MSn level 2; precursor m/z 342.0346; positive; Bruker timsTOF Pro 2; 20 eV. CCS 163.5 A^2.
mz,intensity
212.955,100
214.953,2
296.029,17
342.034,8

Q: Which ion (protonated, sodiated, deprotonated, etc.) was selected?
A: [M+H]+
Q: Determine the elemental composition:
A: C14H16BrNO4
Q: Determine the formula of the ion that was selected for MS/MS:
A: C14H17BrNO4+
Q: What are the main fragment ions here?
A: 296.029 C13H15BrNO2+, 212.955 C8H6BrO2+
Q: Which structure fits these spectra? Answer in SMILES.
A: COc1ccc(Br)c(C(=O)N2CCCCC2C(=O)O)c1
